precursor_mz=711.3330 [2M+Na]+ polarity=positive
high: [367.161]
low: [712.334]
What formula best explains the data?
C17H23F3N2O2
PRECURSOR_FORMULA:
C34H46F6N4NaO4+
Instrument:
Bruker timsTOF Pro 2
CE:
20 eV
CCS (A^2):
258.6
